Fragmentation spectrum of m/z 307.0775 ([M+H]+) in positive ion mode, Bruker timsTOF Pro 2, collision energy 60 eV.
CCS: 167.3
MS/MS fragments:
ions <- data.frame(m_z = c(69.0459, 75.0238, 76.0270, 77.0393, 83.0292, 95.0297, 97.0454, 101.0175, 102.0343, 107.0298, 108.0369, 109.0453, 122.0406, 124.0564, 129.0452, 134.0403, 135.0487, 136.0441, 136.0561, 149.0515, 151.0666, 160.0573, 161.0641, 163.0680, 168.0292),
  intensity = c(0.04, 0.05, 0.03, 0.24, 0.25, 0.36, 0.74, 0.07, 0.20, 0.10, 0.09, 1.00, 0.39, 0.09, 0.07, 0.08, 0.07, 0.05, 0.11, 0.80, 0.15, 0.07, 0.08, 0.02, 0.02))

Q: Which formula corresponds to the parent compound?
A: C12H11FN6OS
Q: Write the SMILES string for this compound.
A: Cc1ccc(-c2noc(CSc3nnnn3C)n2)cc1F
Q: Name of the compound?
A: 5-({[3-(3-fluoro-4-methylphenyl)-1,2,4-oxadiazol-5-yl]methyl}sulfanyl)-1-methyl-1H-1,2,3,4-tetrazole
